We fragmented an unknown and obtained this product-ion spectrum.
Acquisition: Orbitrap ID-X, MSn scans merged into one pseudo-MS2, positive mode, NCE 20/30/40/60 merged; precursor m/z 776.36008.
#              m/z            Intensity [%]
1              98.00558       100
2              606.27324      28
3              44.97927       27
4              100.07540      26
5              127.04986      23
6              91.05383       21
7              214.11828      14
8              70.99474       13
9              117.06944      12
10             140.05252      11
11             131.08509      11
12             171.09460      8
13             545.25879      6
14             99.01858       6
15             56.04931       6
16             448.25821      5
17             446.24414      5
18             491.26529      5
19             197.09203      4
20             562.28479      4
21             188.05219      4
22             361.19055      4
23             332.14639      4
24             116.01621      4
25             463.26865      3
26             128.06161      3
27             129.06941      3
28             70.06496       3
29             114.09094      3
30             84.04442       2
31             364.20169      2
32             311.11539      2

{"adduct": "[M+H]+", "neutral_mass": "775.3550", "formula": "C40H53N7O5S2", "rdbe": "18", "class": "Amino acids, peptides, and analogues", "groups": "amide; tertiary amine; urea; carbamate; benzene ring; morpholine; thiazole", "name": "Cobicistat", "smiles": "CC(C)c1nc(CN(C)C(=O)NC(CCN2CCOCC2)C(=O)NC(CCC(Cc2ccccc2)NC(=O)OCc2cncs2)Cc2ccccc2)cs1"}
